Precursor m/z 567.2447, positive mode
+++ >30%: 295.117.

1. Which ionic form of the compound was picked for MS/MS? [2M+Na]+
2. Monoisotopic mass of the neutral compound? 272.1273
3. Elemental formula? C14H16N4O2
4. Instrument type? Bruker timsTOF Pro 2
5. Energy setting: 20 eV
6. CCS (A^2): 224.5
